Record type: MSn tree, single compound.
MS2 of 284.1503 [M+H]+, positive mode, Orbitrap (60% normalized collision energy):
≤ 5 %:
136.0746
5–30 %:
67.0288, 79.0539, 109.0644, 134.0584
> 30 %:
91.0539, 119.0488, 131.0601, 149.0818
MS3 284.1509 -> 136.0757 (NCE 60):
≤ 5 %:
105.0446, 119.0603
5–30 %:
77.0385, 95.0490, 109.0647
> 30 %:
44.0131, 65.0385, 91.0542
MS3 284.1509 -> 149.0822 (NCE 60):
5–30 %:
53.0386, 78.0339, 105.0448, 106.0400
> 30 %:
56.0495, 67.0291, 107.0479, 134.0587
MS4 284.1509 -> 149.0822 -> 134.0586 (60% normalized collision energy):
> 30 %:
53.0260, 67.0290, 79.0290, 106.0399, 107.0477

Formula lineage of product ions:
C15H18N5O+ -(C7H8N4)-> C8H10NO+
C15H18N5O+ -(C8H9NO)-> C7H9N4+ -(CH3)-> C6H6N4+
- Deduce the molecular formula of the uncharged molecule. C15H17N5O
- Proposed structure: c12n[nH]c(NC(=O)c3ccc(C)cc3)c1c(CC)nn2C
